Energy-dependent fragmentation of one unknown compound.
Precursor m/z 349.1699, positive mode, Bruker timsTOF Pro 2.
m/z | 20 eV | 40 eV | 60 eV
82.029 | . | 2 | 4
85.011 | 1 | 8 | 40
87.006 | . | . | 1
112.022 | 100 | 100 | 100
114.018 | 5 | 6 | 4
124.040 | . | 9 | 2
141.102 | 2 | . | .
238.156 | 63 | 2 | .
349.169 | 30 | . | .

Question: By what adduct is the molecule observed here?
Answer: [M+H]+
Question: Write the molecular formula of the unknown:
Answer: C17H24N4O2S
Question: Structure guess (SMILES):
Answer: Cc1ncsc1CN(C)CC1CCN(C(=O)c2c(C)noc2C)C1
